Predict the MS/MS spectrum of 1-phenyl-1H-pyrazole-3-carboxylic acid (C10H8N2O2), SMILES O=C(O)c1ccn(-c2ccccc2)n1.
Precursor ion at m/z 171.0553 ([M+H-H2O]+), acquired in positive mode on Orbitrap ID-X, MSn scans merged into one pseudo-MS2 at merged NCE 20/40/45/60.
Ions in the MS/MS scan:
strong (>30%): 63.0229 89.0386 116.0495 142.0526
medium (5-30%): 51.0230 88.0307 95.0492 114.0337 115.0416 117.0572 171.0554
weak (<5%): 62.0150 77.0385 90.0337 143.0603
